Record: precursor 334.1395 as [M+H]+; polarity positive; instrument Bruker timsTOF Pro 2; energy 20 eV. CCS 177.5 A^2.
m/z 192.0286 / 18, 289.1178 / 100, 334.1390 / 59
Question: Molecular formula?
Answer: C17H20FN3OS
Question: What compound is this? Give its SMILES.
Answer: CC1(C(N)=O)CCCCN1Cc1csc(-c2ccc(F)cc2)n1
Question: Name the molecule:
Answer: 1-{[2-(4-fluorophenyl)-1,3-thiazol-4-yl]methyl}-2-methylpiperidine-2-carboxamide
